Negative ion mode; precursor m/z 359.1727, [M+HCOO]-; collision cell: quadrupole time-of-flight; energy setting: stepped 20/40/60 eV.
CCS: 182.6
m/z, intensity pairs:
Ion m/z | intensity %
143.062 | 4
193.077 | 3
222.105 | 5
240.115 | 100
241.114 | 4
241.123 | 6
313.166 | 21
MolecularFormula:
C17H22N4O2
What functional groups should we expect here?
amide, alcohol, aniline nitrogen, benzene ring, piperidine, pyrimidine
Structure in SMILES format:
CNC(=O)CC1(O)CCCN(c2ncnc3cccc(C)c23)C1
